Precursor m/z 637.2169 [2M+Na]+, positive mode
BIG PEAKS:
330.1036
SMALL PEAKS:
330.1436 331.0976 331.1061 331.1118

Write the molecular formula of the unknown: C15H15F2N3O2
What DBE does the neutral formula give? 9
Instrument: Bruker timsTOF Pro 2
Which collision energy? 60 eV
CCS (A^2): 225.4
